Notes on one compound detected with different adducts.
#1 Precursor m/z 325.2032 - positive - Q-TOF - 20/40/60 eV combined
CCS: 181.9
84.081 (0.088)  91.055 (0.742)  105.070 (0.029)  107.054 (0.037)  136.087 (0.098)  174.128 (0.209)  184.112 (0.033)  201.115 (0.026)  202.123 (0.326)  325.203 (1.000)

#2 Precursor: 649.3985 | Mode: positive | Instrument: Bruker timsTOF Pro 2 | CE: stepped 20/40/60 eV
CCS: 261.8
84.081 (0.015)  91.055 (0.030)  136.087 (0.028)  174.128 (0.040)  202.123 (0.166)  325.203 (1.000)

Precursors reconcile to 324.1959 from 325.2032 as [M+H]+, 324.1956 from 649.3985 as [2M+H]+.
Q: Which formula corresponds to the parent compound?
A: C19H24N4O
Q: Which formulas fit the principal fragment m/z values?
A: from the [M+H]+ precursor, 202.123 C13H16NO+; 174.128 C12H16N+; 136.087 C7H10N3+; 91.055 C7H7+; 84.081 C5H10N+
Q: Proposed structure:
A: Cc1cnc(NCc2ccc(C(=O)N3CCCCC3)cc2)nc1C
Q: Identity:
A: 4,5-dimethyl-N-{[4-(piperidine-1-carbonyl)phenyl]methyl}pyrimidin-2-amine
